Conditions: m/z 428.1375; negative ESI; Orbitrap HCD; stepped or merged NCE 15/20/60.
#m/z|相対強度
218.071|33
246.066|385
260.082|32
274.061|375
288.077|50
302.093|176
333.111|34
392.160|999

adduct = [M+Cl]-
formula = C22H23N3O4
smiles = C#Cc1cccc(Nc2ncnc3cc(OCCOC)c(OCCOC)cc23)c1
name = Erlotinib
